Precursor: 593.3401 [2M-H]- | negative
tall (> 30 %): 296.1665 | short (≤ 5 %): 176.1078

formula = C19H23NO2
precursor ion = C38H45N2O4-
fragments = 296.1665 C19H22NO2-, 176.1078 C11H14NO-
smiles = CC(C)(C)c1ccc(C(=O)NCCc2ccc(O)cc2)cc1
name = 4-tert-butyl-N-[2-(4-hydroxyphenyl)ethyl]benzamide
instrument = Bruker timsTOF Pro 2
collision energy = 40 eV
ccs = 244.8
